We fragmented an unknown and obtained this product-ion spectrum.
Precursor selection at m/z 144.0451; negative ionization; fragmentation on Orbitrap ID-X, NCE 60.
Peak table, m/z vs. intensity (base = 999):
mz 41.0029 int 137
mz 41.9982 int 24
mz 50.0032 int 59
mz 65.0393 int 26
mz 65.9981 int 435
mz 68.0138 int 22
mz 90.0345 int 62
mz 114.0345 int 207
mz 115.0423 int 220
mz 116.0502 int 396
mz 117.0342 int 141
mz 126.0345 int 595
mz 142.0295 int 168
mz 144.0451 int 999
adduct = [M-H]-
fragments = 126.0345 C9H4N-, 116.0502 C8H6N-, 115.0423 C8H5N-
neutral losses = H2O (water) to 126.0345; CO (carbon monoxide) to 116.0502
formula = C9H7NO
rdbe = 7
np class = Alkaloids > Tryptophan alkaloids
smiles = O=Cc1c[nH]c2ccccc12
name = INDOLE-3-CARBOXALDEHYDE
reported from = Isatis tinctoria, Taraxacum mongolicum, Taraxacum formosanum, Streptomyces antibioticus and others
